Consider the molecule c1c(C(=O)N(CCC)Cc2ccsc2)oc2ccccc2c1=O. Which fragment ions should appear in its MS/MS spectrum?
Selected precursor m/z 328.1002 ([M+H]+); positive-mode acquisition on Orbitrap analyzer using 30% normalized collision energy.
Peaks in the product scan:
large (>30%) at m/z 97.010,147.044.
medium (5-30%) at m/z 154.068,159.044,328.100.
small (<5%) at m/z 229.032,244.097.
